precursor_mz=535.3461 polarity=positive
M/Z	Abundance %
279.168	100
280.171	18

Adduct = [2M+Na]+
Formula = C13H24N2O3
Fragments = 279.168 C13H24N2NaO3+
Instrument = Bruker timsTOF Pro 2
Collision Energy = 40 eV
Ccs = 234.2
